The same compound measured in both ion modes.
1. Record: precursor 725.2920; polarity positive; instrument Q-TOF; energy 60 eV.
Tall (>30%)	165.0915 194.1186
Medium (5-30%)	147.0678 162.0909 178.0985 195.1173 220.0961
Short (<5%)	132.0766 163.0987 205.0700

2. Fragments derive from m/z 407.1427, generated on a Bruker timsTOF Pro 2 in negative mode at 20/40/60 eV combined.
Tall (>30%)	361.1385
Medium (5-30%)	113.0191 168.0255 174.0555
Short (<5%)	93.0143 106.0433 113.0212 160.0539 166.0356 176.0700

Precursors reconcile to 362.1424 from 725.2920 as [2M+H]+, 362.1445 from 407.1427 as [M+HCOO]-.
FORMULA	C19H20F2N2O3
FRAGMENTS	from the [2M+H]+ precursor, 165.0915 C10H13O2+, 162.0909 C10H12NO+
SMILES	O(C)c1cc2c(cc1OC)CCN(C(=O)NCc1cc(F)cc(F)c1)C2
NAME	N-[(3,5-difluorophenyl)methyl]-6,7-dimethoxy-1,2,3,4-tetrahydroisoquinoline-2-carboxamide
